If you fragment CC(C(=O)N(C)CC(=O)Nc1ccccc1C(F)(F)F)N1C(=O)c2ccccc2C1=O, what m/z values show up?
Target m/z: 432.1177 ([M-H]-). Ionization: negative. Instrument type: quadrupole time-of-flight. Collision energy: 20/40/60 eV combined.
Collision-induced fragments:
Mass	int
140.0319	2
146.0250	35
156.0321	3
160.0380	28
231.0754	100
432.1175	60
Collision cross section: 184.4
